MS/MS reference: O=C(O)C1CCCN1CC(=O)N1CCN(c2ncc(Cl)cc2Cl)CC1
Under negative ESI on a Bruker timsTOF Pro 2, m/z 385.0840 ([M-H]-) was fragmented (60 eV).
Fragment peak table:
82.067 4 C5H8N-
83.049 2 C5H7O-
98.025 7 C4H4NO2-
110.060 4 C6H8NO-
114.056 4 C5H8NO2-
124.991 16 C5H2ClN2-
126.057 100 C6H8NO2-
127.007 5 C5H4ClN2-
153.022 7 C7H6ClN2-
153.105 2 C8H13N2O-
160.968 29 C5H3Cl2N2-
204.013 2
CCS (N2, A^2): 193.6
